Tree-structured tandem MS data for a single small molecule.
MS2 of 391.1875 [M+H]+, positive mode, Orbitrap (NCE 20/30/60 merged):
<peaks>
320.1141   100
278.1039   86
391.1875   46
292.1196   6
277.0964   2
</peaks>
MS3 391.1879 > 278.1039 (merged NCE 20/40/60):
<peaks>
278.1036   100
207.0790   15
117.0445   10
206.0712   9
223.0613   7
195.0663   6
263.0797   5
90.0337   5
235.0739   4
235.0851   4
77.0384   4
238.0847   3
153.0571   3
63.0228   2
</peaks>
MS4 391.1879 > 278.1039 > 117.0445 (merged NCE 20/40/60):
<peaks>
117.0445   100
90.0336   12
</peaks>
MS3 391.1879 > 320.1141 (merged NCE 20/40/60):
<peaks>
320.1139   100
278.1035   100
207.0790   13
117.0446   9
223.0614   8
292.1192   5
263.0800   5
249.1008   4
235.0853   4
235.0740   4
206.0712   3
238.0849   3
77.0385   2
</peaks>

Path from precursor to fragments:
C21H23N6O2+ -(C6H11NO)-> C15H12N5O+
C21H23N6O2+ -(C4H9N)-> C17H14N5O2+
{"formula": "C21H22N6O2", "smiles": "COc1ccc(-c2cc3c4nnc(CCC(=O)N5CCCC5)n4ccn3n2)cc1", "name": "3-[9-(4-METHOXYPHENYL)PYRAZOLO[1,5-A][1,2,4]TRIAZOLO[3,4-C]PYRAZIN-3-YL]-1-(1-PYRROLIDINYL)-1-PROPANONE"}
